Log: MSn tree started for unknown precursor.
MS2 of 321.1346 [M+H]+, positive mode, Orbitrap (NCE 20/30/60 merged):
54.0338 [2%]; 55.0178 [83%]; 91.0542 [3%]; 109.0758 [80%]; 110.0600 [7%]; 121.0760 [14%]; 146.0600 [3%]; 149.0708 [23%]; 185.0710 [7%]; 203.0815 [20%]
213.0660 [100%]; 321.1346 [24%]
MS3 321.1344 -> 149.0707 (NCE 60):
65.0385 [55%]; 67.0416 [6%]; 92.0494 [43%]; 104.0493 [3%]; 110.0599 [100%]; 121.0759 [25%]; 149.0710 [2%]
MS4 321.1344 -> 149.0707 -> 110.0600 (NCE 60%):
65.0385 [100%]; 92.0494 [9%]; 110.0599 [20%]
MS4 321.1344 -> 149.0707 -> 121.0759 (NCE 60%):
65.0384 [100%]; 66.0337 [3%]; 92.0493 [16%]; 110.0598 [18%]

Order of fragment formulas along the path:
C18H17N4O2+ -(C10H8N2O)-> C8H9N2O+ -(C2HN)-> C6H8NO+
C18H17N4O2+ -(C10H8N2O)-> C8H9N2O+ -(CO)-> C7H9N2+
Formula: C18H16N4O2
Smiles: Cc1cccnc1NC(=O)Cn1cnc(-c2ccccc2)cc1=O
